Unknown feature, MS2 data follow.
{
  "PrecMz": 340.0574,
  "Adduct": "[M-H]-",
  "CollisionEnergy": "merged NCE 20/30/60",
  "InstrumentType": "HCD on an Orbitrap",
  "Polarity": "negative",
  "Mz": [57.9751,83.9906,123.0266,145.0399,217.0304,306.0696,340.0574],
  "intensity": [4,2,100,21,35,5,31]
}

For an [M-H]- ion, the uncharged species has mass 340.0574 + 1.0073 = 341.0647 Da.
Neutral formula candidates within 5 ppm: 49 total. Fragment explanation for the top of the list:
C14H13F2N3O3S +0.3 ppm, 97%
C11H18Cl2FN5S +0.8 ppm, 97%
C17H15N3OS2 -2.9 ppm, 100%
C11H14F3N3O4S -3.0 ppm, 100%
C9H17ClFN7S2 -3.7 ppm, 100%
Parsimony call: C17H15N3OS2 (-2.9 ppm, RDBE 12) beats C11H14F3N3O4S, which covers the fragments equally but needs more heteroatom kinds.
Annotated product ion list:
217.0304 C10H7N3OS-, loss of C7H7S
123.0266 C7H7S-, loss of C10H7N3OS
Each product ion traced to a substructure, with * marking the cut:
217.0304 *Cc1nnc(NC(=O)c2ccccc2)s1
123.0266 *Sc1ccc(C)cc1
Identified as N-(5-{[(4-methylphenyl)sulfanyl]methyl}-1,3,4-thiadiazol-2-yl)benzamide (C17H15N3OS2); SMILES: Cc1ccc(SCc2nnc(NC(=O)c3ccccc3)s2)cc1
